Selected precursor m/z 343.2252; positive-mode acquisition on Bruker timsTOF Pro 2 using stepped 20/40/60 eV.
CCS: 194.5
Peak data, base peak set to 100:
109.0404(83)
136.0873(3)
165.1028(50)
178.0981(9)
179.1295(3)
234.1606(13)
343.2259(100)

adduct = [M+H]+
formula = C18H26N6O
smiles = Cc1nccc(N2CCN(C(=O)c3cnn(CC(C)C)c3C)CC2)n1
